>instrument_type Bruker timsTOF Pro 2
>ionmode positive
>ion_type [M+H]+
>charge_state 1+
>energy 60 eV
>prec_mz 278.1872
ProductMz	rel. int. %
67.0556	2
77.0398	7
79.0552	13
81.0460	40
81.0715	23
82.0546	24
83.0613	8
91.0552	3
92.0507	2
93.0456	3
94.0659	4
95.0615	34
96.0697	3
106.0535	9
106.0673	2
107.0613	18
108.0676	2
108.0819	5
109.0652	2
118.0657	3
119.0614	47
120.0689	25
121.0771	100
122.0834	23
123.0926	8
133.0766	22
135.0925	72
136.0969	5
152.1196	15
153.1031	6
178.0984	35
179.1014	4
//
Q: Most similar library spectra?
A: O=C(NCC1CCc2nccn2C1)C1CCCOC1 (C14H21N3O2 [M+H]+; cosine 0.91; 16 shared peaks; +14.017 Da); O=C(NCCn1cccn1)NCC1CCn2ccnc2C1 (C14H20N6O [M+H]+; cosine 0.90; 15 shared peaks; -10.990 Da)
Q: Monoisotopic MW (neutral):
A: 277.1790
Q: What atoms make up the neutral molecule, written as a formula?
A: C15H23N3O2
Q: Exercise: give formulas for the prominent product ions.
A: 135.0925 C8H11N2+, 121.0771 C7H9N2+, 119.0614 C7H7N2+
Q: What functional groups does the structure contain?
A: amide; alcohol; imidazole
Q: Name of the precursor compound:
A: 2-(1-hydroxycyclopentyl)-N-({5H,6H,7H,8H-imidazo[1,2-a]pyridin-6-yl}methyl)acetamide
Q: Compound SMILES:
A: O=C(CC1(O)CCCC1)NCC1CCc2nccn2C1
